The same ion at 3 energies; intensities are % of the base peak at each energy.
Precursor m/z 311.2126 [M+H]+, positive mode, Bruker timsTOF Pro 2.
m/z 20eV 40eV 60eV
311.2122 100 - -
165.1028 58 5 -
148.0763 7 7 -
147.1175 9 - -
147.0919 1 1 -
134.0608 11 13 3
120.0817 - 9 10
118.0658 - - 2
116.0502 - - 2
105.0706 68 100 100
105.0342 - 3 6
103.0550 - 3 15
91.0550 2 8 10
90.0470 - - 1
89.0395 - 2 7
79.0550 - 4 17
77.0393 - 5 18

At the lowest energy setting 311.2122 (C20H27N2O+) is the base peak; at the highest, 105.0706 (C8H9+) is.
Q: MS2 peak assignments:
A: 165.1028 C9H13N2O+; 134.0608 C8H8NO+; 105.0706 C8H9+; 103.0550 C8H7+; 79.0550 C6H7+; 77.0393 C6H5+
Q: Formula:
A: C20H26N2O
Q: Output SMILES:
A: CCC(Cc1ccc(C)cc1)N(C)C(=O)c1ccc(CN)cc1
Q: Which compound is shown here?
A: 4-(aminomethyl)-N-methyl-N-[1-(4-methylphenyl)butan-2-yl]benzamide
